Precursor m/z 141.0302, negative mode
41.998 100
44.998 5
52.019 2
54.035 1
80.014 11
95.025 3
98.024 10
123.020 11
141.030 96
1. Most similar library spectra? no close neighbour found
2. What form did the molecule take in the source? [M-H]-
3. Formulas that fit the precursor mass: C3H8F2N2S (-1.1 ppm), C5H6N2O3 (-2.6 ppm)
4. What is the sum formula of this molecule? C5H6N2O3
5. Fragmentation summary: 123.020 C5H3N2O2-; 41.998 CNO-
6. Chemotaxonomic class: Diazines / Pyrimidines and pyrimidine derivatives
7. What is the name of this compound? 5-Hydroxymethyluracil
8. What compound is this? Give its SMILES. O=c1[nH]cc(CO)c(=O)[nH]1
9. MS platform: Orbitrap ID-X
10. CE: NCE 20/30/60 merged
